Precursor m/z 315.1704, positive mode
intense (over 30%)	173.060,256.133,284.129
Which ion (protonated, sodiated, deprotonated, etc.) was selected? [M+H]+. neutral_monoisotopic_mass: 314.1630. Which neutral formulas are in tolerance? C18H22N2O3 (+0.3 ppm), C16H24F2N2S (+0.9 ppm), C11H22N8OS (-1.9 ppm), C14H26F3O2P (+2.8 ppm); 17 CHNOPSFCl formulas within 5 ppm. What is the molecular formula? C18H22N2O3. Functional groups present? amide, benzene ring, piperidine, furan. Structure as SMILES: CCc1ccc2occ(C(=O)N3CCCCC3C(=O)NC)c2c1. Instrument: Orbitrap ID-X. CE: NCE 20%.
